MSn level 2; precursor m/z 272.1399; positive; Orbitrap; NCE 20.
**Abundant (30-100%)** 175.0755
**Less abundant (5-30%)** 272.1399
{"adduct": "[M+H]+", "formula": "C15H17N3O2", "smiles": "c1(CNC(=O)c2ccc3c(c2)C(C)(C)CO3)ccn[nH]1"}
